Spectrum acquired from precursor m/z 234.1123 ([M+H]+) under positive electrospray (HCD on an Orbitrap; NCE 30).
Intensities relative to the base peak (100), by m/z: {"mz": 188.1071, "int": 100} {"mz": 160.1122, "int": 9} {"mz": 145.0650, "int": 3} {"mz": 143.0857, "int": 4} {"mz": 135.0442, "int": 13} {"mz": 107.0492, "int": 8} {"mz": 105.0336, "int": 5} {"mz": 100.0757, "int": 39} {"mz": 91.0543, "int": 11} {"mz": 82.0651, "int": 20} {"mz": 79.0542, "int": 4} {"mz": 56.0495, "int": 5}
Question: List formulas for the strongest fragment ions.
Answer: 188.1071 C12H14NO+; 100.0757 C5H10NO+; 82.0651 C5H8N+
Question: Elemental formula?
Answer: C13H15NO3
Question: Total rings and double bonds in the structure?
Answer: 7
Question: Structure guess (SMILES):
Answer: c1ccc(C(C(=O)O)N2CCCCC2=O)cc1
Question: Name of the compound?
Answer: 2-(2-oxopiperidin-1-yl)-2-phenylacetic acid
